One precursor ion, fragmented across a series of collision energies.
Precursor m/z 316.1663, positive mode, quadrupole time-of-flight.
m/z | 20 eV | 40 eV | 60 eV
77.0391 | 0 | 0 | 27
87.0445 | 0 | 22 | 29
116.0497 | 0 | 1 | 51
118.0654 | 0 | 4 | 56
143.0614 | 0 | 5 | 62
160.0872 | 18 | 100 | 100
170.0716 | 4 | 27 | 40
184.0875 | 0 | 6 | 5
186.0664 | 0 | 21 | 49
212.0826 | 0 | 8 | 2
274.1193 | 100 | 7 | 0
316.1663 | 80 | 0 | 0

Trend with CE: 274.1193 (C14H16N3O3+) dominant early, 160.0872 (C9H10N3+) dominant late.
1. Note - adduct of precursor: [M+H]+
2. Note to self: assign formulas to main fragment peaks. 274.1193 C14H16N3O3+, 186.0664 C10H8N3O+, 170.0716 C10H8N3+, 160.0872 C9H10N3+, 143.0614 C9H7N2+, 87.0445 C4H7O2+, 77.0391 C6H5+
3. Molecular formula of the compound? C17H21N3O3
4. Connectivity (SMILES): CC(C)n1nc(-c2ccccc2)cc1NC(=O)C1COCCO1
